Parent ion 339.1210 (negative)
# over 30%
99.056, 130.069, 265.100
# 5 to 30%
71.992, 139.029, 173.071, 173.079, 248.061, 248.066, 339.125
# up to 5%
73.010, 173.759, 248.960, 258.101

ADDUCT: [M-H]-
NEUTRAL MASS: 340.1279
CANDIDATE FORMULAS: C16H24N2O2S2 (+1.0 ppm), C13H22F6OS (-3.8 ppm), C18H22F2O2S (-7.6 ppm), C20H20O5 (-8.2 ppm); 65 CHNOPSFCl formulas within 10 ppm
FORMULA: C16H24N2O2S2
FRAGMENTS: 173.079 C7H13N2OS-, 99.056 C4H7N2O-, 71.992 C2H2NS-
SMILES: N1(C(=O)NCCS(=O)Cc2ccccc2)CC(C)SC(C)C1
INSTRUMENT: Bruker timsTOF Pro 2
COLLISION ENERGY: 20/40/60 eV combined
CCS: 181.4
